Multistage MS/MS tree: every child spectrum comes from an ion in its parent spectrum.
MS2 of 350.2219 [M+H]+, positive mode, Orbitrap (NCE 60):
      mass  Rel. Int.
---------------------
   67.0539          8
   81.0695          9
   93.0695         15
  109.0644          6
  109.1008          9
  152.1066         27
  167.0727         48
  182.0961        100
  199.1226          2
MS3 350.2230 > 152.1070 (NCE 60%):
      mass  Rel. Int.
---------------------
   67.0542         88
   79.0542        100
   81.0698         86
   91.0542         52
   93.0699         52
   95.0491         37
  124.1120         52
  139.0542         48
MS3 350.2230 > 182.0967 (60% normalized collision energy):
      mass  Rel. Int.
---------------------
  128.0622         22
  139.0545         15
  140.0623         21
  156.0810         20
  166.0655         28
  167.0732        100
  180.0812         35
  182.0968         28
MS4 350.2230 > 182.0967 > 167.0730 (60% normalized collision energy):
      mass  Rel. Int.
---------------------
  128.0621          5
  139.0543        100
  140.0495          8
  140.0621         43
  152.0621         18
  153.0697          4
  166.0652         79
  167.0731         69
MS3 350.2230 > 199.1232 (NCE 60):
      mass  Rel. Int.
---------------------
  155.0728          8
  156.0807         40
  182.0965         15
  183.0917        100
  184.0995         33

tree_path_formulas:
C22H28N3O+ -(C13H14N2)-> C9H14NO+
C22H28N3O+ -(C9H16N2O)-> C13H12N+ -(CH3)-> C12H9N+
C22H28N3O+ -(C9H13NO)-> C13H15N2+
FORMULA	C22H27N3O
SMILES	CC(NC(=O)CC1CC2CCC(C1)N2)c1ccc(-c2ccncc2)cc1
